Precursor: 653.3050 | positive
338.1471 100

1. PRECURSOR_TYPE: [2M+Na]+
2. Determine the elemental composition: C17H21N3O3
3. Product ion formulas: 338.1471 C17H21N3NaO3+
4. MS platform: Bruker timsTOF Pro 2
5. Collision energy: 20/40/60 eV combined
6. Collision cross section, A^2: 245.3
